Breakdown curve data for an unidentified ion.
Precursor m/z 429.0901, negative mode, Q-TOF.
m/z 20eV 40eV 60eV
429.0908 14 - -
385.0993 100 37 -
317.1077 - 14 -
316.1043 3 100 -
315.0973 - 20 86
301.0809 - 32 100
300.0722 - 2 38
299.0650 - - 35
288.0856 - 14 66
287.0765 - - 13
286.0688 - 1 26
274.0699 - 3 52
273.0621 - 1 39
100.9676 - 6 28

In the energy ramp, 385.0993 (C21H16F3N2S-) starts as the base peak and 301.0809 (C19H13N2S-) ends as it.
adduct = [M-H]-
formula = C22H17F3N2O2S
smiles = CN1CC(=Cc2ccc(SC(F)(F)F)cc2)c2nc3ccccc3c(C(=O)O)c2C1
